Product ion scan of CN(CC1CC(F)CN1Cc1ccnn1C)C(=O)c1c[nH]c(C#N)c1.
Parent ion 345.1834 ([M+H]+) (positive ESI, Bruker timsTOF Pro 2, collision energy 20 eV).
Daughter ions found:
#mass/charge	Relative intensity	Ion
95.0608	100	C5H7N2+
345.1837	84	C17H22FN6O+
196.1250	9	C10H15FN3+
263.1307	6	C13H16FN4O+
249.1148	3	C12H14FN4O+
227.1673	2	C11H20FN4+
